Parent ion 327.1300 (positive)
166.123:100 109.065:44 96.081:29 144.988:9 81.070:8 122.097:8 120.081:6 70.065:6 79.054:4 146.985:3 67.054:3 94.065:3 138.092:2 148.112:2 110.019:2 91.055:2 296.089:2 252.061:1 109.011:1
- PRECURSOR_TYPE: [M+H]+
- Anyone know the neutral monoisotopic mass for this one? 326.1220
- Possible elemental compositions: C12H24FN2O3PS (-0.6 ppm), C16H23ClN2OS (+2.3 ppm), C14H22N4OS2 (-2.4 ppm), C14H19FN4O2S (+4.4 ppm), C18H21ClF2O (-6.7 ppm); 56 CHNOPSFCl formulas within 10 ppm
- Which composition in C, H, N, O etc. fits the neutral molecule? C16H23ClN2OS
- Calculated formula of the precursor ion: C16H24ClN2OS+
- Annotation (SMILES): CN1CCC(C2(C(=O)NCCc3ccc(Cl)s3)CC2)CC1
- Instrument: Bruker timsTOF Pro 2
- Which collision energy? 40 eV
- CCS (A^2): 170.6
